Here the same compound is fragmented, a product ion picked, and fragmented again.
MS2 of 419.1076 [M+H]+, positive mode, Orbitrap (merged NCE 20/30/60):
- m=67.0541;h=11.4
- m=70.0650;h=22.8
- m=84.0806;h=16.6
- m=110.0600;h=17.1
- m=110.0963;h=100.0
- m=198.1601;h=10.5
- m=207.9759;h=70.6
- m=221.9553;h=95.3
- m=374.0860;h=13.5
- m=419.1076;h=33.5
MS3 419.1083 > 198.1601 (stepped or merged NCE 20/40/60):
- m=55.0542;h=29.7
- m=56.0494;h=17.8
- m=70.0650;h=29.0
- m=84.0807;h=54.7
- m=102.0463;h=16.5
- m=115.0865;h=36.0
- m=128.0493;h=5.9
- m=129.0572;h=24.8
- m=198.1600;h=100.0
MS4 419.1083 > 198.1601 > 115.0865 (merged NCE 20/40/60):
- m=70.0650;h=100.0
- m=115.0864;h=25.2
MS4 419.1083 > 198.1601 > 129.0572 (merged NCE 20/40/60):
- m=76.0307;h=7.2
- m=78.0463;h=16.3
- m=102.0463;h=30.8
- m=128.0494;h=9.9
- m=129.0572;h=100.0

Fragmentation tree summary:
C19H24BrN4O2+ -(C9H4BrNO)-> C10H20N3O+ -(C5H9N)-> C5H11N2O+
{"formula": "C19H23BrN4O2", "name": "1-[1-(4-bromo-1H-indole-2-carbonyl)piperidin-4-yl]pyrrolidine-2-carboxamide", "smiles": "NC(=O)C1CCCN1C1CCN(C(=O)c2cc3c(Br)cccc3[nH]2)CC1"}
